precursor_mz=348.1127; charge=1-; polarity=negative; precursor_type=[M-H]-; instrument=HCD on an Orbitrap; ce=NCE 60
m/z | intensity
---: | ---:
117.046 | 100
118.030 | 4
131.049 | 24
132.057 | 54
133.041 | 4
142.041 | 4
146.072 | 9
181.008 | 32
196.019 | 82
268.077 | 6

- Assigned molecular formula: C15H19N5O3S
- SMILES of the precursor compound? CC(C)(O)CNS(=O)(=O)c1ccc(C#N)cc1NCc1ccn[nH]1
